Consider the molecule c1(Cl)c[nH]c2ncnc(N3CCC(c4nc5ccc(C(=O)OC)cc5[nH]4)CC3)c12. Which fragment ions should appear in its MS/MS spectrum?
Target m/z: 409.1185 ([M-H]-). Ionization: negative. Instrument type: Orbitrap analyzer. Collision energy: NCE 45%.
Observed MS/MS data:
{"peaks": [[133.052, 617], [167.012, 787], [227.082, 1000], [239.082, 176], [344.101, 171], [373.140, 486], [409.116, 292]]}
